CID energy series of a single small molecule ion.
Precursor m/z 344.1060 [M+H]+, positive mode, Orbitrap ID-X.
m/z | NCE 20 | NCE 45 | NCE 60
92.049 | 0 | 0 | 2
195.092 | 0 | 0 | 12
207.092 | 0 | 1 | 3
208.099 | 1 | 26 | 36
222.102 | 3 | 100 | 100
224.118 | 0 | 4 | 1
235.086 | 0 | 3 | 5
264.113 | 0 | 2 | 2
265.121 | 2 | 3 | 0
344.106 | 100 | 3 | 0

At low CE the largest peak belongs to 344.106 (C17H18N3O3S+); by high CE, 222.102 (C14H12N3+) is largest.
Note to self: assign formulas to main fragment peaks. 222.102 C14H12N3+; 195.092 C13H11N2+. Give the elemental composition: C17H17N3O3S. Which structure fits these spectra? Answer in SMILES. C(C(=O)NCc1ccc(-n2cnc3ccccc32)cc1)S(C)(=O)=O.
